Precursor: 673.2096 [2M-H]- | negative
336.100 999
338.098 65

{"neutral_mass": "337.1081", "formula": "C17H20ClNO4", "instrument": "Bruker timsTOF Pro 2", "collision_energy": "20 eV", "ccs": "247.1"}
